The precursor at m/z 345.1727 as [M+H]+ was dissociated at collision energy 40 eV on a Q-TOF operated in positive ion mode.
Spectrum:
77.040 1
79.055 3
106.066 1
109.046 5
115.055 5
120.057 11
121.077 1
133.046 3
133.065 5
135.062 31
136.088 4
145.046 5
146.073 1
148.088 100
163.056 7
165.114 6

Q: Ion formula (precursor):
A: C18H22FN4O2+
Q: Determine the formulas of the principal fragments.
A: 163.056 C10H8FO+, 145.046 C10H6F+, 135.062 C9H8F+, 109.046 C7H6F+, 79.055 C6H7+
Q: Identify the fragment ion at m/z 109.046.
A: C7H6F+
Q: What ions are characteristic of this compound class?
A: 109.046 = fluorobenzyl
Q: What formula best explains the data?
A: C18H21FN4O2
Q: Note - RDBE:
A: 10
Q: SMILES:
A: O=C(CC=Cc1ccc(F)cc1)NCC1CC(c2nnc[nH]2)CC1O
